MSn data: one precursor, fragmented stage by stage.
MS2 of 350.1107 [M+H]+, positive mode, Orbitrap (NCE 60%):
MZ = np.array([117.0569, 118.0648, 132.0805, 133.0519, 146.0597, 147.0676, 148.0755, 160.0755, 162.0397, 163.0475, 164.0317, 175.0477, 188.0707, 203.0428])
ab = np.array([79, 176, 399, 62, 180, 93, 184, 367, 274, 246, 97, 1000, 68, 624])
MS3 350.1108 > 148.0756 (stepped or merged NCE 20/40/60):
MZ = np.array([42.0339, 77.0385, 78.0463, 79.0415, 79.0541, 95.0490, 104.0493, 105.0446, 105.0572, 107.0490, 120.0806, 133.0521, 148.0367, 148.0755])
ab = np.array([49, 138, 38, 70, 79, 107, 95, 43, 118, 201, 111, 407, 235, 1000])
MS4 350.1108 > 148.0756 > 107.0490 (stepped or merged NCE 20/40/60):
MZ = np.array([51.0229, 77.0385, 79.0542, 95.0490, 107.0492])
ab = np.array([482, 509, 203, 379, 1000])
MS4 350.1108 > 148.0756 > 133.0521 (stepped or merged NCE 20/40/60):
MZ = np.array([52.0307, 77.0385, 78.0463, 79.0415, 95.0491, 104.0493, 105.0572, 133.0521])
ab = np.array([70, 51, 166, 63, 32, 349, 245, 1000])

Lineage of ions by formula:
C17H15F3N3O2+ -(C8H5F3N2O)-> C9H10NO+ -(C2H3N)-> C7H7O+
C17H15F3N3O2+ -(C8H5F3N2O)-> C9H10NO+ -(CH3)-> C8H7NO+
Molecular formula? C17H14F3N3O2. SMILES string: Cn1ccc2c(OCC(=O)Nc3ccc(C(F)(F)F)cn3)cccc21. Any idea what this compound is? EiM08-38356.
